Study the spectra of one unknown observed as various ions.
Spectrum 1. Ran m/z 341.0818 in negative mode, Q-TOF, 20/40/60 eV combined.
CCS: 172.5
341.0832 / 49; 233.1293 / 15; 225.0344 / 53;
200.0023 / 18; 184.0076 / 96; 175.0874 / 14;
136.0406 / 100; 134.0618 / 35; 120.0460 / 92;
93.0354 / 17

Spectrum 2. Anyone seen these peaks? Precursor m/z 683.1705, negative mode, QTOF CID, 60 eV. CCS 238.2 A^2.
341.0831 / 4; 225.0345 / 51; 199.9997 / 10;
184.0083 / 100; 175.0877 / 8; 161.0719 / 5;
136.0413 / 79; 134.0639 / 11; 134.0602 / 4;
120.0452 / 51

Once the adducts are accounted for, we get 342.0891 from 341.0818 as [M-H]-; 342.0889 from 683.1705 as [2M-H]-.
{"formula": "C14H18N2O6S", "fragments": "from the [M-H]- precursor, 225.0344 C9H9N2O3S-, 184.0076 C7H6NO3S-, 120.0460 C7H6NO-, 93.0354 C6H5O-", "smiles": "CC1(C)CN(S(=O)(=O)c2ccc(C(N)=O)cc2)C(C(=O)O)CO1", "name": "4-(4-carbamoylbenzenesulfonyl)-6,6-dimethylmorpholine-3-carboxylic acid"}
